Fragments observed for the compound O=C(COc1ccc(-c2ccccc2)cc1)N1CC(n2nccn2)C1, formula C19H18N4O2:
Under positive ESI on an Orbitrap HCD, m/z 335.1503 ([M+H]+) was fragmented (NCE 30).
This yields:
+++ (>30%): 183.0806 [C13H11O+] / 125.0821 [C5H9N4+] / 170.0726 [C12H10O+] / 137.0821 [C6H9N4+] / 68.0493 [C4H6N+] | ++ (5-30%): 155.0855 [C12H11+] / 56.0494 [C3H6N+] / 97.0521 [C5H7NO+] / 70.0398 [C2H4N3+] / 166.0849 [C7H10N4O+] / 335.1500 [C19H19N4O2+] / 96.0555 [C4H6N3+] | + (<5%): 69.0571 [C4H7N+] / 71.0364 [C3H5NO+] / 165.0764 [C7H9N4O+] / 252.1131
